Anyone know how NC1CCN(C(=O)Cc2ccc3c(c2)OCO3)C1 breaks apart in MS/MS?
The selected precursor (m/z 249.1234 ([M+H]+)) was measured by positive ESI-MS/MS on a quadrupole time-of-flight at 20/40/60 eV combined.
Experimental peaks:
135.0447 : 1.00
249.1243 : 0.73
87.0922 : 0.28
77.0392 : 0.16
105.0341 : 0.07
70.0659 : 0.06
79.0549 : 0.04
